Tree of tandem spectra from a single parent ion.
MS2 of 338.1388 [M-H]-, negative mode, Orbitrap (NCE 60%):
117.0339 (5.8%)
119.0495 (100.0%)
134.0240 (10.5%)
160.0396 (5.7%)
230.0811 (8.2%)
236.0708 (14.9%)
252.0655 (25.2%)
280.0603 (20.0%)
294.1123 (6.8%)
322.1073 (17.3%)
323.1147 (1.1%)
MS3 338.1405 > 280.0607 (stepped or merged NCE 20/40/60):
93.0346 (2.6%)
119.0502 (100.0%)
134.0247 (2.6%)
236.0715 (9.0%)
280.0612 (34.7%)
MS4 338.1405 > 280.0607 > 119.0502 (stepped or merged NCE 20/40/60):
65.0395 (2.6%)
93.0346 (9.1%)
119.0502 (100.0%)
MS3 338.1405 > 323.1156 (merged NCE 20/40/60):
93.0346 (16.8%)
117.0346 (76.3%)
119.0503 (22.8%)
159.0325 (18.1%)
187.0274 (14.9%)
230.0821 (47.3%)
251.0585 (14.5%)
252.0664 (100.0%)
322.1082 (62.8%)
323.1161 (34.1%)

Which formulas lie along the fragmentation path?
C20H20NO4- -(C4H10)-> C16H10NO4- -(C8H3NO3)-> C8H7O-
C20H20NO4- -(CH3)-> C19H17NO4-
1. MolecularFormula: C20H21NO4
2. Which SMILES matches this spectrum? CCCC(=O)Nc1ccc2c(c1)C(=O)CC(c1ccc(OC)cc1)O2
